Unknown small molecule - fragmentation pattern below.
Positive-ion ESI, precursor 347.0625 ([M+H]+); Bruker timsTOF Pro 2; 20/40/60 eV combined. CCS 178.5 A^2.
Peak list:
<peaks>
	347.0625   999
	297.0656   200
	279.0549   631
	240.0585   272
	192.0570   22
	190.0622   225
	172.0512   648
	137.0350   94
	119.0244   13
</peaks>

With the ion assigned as [M+H]+, the free molecule has mass 347.0625 - 1.0073 = 346.0552.
125 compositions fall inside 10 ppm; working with C12H12F2N4O4S (+1.4 ppm; RDBE 8).
Fragment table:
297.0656 C11H13N4O4S+, loss of CF2
279.0549 C11H11N4O3S+, loss of CH2F2O
240.0585 C10H8F2N3O2+, loss of C2H5NO2S
Explained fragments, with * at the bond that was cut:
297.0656 *Oc1cc(-c2noc(C3CCN(C)S3(=O)=O)n2)ccn1
279.0549 *c1cc(-c2noc(C3CCN(C)S3(=O)=O)n2)ccn1
240.0585 *CC(*)c1nc(-c2ccnc(OC(F)F)c2)no1
We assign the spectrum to 5-{3-[2-(difluoromethoxy)pyridin-4-yl]-1,2,4-oxadiazol-5-yl}-2-methyl-1lambda6,2-thiazolidine-1,1-dione, formula C12H12F2N4O4S, SMILES CN1CCC(c2nc(-c3ccnc(OC(F)F)c3)no2)S1(=O)=O.
